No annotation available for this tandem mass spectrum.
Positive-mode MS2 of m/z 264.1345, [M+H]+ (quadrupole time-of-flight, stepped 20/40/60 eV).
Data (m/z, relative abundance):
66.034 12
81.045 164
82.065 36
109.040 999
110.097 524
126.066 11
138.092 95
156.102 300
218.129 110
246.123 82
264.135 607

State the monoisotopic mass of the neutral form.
263.1270
Precursor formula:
C13H18N3O3+
Q: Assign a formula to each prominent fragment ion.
218.129 C12H16N3O+; 156.102 C8H14NO2+; 110.097 C7H12N+; 109.040 C5H5N2O+; 81.045 C4H5N2+
What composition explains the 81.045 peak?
C4H5N2+
Observed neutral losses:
CH2O2 (formic acid (or H2O + CO)) to 218.129
Suggest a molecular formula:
C13H17N3O3
Rings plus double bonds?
7
What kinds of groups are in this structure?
carboxylic acid, amide, pyrrolidine, imidazole
Assigned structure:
Cc1nc(C(=O)N2CCC3(C(=O)O)CCCC23)c[nH]1
